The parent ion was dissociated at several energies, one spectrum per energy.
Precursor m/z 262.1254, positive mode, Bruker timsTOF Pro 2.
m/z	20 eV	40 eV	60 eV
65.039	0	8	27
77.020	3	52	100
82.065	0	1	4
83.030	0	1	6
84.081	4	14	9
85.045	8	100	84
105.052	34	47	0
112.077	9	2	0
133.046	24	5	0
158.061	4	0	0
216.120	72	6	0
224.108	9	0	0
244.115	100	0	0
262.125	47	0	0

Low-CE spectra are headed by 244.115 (C12H16F2NO2+); high-CE spectra are headed by 77.020 (C3H3F2+).
adduct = [M+H]+
fragments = 244.115 C12H16F2NO2+; 216.120 C11H16F2NO+; 133.046 C6H7F2O+; 105.052 C5H7F2+; 85.045 C5H6F+; 84.081 C5H10N+; 77.020 C3H3F2+; 65.039 C5H5+
formula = C12H17F2NO3
smiles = O=C(O)C1CCCN(C(=O)C2(C(F)F)CCC2)C1
